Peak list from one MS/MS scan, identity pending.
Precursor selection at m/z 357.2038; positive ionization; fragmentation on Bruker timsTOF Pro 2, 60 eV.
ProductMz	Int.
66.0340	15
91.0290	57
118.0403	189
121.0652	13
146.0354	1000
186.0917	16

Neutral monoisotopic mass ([M+H]+): 357.2038 - 1.0073 = 356.1965 Da
For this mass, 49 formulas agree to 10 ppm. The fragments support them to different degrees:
C18H24N6O2 +1.3 ppm, 100%
C13H25ClN10 +3.7 ppm, 100%
C22H28O4 -6.3 ppm, 93%
C19H33O2PS +7.4 ppm, 98%
C16H23F3N6 +8.1 ppm, 100%
Peak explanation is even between C18H24N6O2 and C13H25ClN10. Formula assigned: C18H24N6O2 (+1.3 ppm, RDBE 10).
Taking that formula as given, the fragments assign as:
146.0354 C7H4N3O+, loss of C11H21N3O
118.0403 C6H4N3+, loss of C12H21N3O2
91.0290 C5H3N2+, loss of C13H22N4O2
Bond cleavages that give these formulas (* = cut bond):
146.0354 *C(=O)c1cnn2cccnc12
118.0403 *c1cnn2cccnc12
What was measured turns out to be O=C(NC1CCCCC1)N1CCN(C(=O)c2cnn3cccnc23)CC1, i.e. C18H24N6O2.
